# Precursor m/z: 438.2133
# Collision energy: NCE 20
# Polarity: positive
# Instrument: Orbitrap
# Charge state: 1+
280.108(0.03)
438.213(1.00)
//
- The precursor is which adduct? [M+H]+
- Which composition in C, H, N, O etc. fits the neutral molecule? C23H27N5O4
- Report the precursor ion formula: C23H28N5O4+
- Loss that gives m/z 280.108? C7H14N2O2
- Give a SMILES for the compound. CCOC(=O)N1CCN(C(=O)C2CCN(c3ncnc4c3oc3ccccc34)CC2)CC1
